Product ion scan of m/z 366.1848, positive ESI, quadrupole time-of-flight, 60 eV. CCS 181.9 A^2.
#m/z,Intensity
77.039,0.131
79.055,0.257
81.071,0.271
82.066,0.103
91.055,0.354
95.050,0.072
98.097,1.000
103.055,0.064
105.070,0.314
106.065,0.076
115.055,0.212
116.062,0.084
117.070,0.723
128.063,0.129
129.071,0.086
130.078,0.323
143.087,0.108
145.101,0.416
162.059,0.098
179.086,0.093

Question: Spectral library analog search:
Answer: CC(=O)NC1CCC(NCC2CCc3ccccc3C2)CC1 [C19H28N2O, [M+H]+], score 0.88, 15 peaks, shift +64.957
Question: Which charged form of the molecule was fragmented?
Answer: [M+H]+
Question: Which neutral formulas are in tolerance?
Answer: C18H27N3O3S (+0.6 ppm), C11H21F6N7 (+3.5 ppm), C10H23F4N7O3 (-6.4 ppm); 52 CHNOPSFCl formulas within 10 ppm
Question: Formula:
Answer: C18H27N3O3S
Question: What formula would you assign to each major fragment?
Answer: 145.101 C11H13+, 130.078 C10H10+, 117.070 C9H9+, 98.097 C6H12N+, 91.055 C7H7+
Question: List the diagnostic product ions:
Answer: 91.055 = benzyl/tropylium, 77.039 = phenyl
Question: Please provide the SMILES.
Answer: NS(=O)(=O)CC1CCN(C(=O)NCC2CCCc3ccccc32)CC1
